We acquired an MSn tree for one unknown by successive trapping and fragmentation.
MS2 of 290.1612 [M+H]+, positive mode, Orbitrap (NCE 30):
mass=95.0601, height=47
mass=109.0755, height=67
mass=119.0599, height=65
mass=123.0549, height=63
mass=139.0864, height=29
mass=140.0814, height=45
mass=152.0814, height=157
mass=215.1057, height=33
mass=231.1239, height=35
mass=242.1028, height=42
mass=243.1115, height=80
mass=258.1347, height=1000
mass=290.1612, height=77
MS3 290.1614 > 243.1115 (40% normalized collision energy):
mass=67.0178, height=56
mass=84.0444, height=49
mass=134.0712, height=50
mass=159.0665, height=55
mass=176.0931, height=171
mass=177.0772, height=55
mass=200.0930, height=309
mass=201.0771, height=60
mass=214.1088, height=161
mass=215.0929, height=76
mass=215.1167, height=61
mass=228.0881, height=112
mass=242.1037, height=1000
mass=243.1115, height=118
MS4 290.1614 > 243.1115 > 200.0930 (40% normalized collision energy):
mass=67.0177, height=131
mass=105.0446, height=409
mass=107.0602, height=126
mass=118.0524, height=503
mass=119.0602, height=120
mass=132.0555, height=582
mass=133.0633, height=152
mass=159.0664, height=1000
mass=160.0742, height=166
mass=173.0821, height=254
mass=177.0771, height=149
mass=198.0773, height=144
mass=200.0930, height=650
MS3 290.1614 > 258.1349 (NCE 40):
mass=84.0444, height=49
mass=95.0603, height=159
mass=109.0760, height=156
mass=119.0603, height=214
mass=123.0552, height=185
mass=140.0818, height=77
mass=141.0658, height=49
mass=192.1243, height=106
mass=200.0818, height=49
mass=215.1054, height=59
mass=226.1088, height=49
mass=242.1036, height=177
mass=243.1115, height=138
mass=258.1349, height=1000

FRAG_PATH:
C14H20N5O2+ -(C2H7O)-> C12H13N5O+
C14H20N5O2+ -(CH4O)-> C13H16N5O+
1. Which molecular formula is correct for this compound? C14H19N5O2
2. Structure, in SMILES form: COc1cc(C)nc(N2CC(OC)(c3ccnn3C)C2)n1
